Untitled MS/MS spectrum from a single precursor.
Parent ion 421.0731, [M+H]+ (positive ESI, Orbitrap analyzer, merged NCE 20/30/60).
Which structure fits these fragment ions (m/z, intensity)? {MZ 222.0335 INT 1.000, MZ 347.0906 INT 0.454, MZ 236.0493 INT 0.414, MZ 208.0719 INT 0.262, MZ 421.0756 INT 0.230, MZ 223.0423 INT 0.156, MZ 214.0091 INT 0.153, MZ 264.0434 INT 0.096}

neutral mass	420.0659
precursor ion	C18H18ClN4O4S+
fragments	264.0434 C11H10N3O3S+; 222.0335 C9H8N3O2S+; 214.0091 C9H9ClNOS+
formula	C18H17ClN4O4S
rdbe	12
groups	amide; methoxy; thioether; benzene ring; pyridine; pyrimidine; aryl chloride
smiles	c12nccc(SCC(=O)Nc3cc(Cl)ccc3OC)c1c(=O)n(C)c(=O)n2C
